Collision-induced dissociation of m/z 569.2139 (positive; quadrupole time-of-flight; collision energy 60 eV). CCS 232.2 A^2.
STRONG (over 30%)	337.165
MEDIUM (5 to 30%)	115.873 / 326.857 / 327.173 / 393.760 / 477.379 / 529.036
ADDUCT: [2M+Na]+
FORMULA: C14H15N3O3
RDBE: 9
